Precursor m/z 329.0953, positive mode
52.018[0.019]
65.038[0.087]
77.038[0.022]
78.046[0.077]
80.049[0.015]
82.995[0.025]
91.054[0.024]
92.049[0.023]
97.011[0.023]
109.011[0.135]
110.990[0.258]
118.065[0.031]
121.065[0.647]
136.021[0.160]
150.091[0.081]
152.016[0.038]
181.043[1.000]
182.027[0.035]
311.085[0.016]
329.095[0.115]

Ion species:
[M+H]+
Formula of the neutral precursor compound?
C17H16N2O3S
Main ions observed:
181.043 C8H9N2OS+; 136.021 C7H6NS+; 121.065 C8H9O+
Structure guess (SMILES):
COc1ccc(CC(=O)NCc2cc(-c3cccs3)on2)cc1
Instrument:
Orbitrap ID-X, MSn scans merged into one pseudo-MS2
Energy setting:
stepped or merged NCE 15/20/40/60
